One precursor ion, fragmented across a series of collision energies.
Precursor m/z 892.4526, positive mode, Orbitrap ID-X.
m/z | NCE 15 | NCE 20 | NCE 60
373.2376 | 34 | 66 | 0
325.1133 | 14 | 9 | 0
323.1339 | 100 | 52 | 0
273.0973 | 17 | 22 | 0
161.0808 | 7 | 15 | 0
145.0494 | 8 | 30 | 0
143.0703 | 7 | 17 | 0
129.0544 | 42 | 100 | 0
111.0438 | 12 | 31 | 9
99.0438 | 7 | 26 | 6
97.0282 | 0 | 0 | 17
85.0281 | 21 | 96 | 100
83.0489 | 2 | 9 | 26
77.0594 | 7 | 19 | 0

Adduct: [M+NH4]+
Fragments: 373.2376 C23H33O4+; 325.1133 C12H21O10+; 145.0494 C6H9O4+; 129.0544 C6H9O3+; 99.0438 C5H7O2+; 97.0282 C5H5O2+; 85.0281 C4H5O2+; 77.0594 C3H9O2+
Formula: C42H66O19
Class: Steroid lactones
Smiles: C123CCC4C(CCC5CC(OC6OC(C)C(OC7OC(CO)C(OC8OC(CO)C(O)C(O)C8O)C(O)C7O)C(OC)C6O)CCC54C)C1(O)CCC2C1(COC(=O)C1)OC3
